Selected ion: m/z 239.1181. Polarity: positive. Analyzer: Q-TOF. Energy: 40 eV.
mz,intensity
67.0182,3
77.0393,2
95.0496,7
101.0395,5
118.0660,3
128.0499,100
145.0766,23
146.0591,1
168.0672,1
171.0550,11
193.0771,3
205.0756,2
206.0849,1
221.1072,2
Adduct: [M+H-CH3OH]+
Formula: C16H18N2O2
Groups: amide, methoxy, benzene ring, pyridine
Smiles: O(C)C1(CC(=O)Nc2cc3ccccc3cn2)CCC1
